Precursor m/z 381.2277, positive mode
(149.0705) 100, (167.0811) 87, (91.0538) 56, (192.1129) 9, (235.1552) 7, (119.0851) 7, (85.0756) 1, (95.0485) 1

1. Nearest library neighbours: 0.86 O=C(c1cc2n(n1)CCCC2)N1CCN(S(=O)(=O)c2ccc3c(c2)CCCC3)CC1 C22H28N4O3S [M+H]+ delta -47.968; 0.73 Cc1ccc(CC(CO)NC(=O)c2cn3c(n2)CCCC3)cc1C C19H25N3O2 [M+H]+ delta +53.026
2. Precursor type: [M+H]+
3. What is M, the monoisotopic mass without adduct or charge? 380.2212
4. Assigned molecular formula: C22H28N4O2
5. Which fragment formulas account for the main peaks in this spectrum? 235.1552 C12H19N4O+, 192.1129 C10H14N3O+, 149.0705 C8H9N2O+, 119.0851 C9H11+, 91.0538 C7H7+
6. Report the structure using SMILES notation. CCC(C(=O)N1CCN(C(=O)c2cc3n(n2)CCCC3)CC1)c1ccccc1
7. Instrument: Orbitrap ID-X
8. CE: 60% (normalized)
